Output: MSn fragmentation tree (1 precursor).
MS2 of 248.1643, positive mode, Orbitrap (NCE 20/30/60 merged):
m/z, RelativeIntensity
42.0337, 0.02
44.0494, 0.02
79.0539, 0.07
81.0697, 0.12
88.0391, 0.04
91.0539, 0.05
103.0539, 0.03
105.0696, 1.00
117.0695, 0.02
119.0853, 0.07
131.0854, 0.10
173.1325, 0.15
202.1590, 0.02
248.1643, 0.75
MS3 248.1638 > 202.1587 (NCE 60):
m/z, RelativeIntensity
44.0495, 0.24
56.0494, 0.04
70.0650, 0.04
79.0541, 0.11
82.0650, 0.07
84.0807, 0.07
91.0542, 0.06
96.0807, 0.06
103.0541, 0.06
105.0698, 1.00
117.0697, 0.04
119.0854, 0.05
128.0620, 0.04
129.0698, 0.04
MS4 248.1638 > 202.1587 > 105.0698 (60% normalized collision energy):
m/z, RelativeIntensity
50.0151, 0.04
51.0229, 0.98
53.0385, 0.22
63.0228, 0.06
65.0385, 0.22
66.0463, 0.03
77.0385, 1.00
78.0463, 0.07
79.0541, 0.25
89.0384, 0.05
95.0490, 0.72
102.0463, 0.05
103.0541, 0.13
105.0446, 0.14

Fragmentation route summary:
C15H22NO2+ -(CH2O2)-> C14H20N+ -(C6H11N)-> C8H9+
Adduct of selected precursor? [M+H]+. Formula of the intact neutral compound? C15H21NO2. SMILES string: C1CCN(CC(=O)O)C(c2ccc(C)cc2)C1C.
